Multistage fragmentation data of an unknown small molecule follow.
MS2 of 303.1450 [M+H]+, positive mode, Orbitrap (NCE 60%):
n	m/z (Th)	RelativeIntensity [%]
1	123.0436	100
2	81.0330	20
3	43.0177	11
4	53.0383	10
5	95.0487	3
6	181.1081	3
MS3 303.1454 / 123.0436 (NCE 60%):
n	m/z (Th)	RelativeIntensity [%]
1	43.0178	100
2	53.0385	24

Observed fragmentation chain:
C15H19N4O3+, minus C8H12N4O gives C7H7O2+
{"formula": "C15H18N4O3", "smiles": "Cc1cc(C(=O)Nc2nn(C)c3c2CC(C)C(=O)N3)c(C)o1"}
